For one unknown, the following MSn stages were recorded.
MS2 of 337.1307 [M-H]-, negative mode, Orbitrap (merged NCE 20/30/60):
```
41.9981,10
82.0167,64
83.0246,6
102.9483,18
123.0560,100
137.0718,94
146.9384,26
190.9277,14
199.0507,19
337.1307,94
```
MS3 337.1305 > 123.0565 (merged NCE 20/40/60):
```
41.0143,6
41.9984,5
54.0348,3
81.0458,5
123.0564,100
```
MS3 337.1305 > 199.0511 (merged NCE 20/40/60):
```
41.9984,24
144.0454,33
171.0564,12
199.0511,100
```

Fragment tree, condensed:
C18H17N4O3- -(C12H10N2O2)-> C6H7N2O-
C18H17N4O3- -(C7H10N2O)-> C11H7N2O2-
{"formula": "C18H18N4O3", "smiles": "Cc1ncn(CC(=O)NCc2cncc(-c3ccco3)c2)c(=O)c1C"}
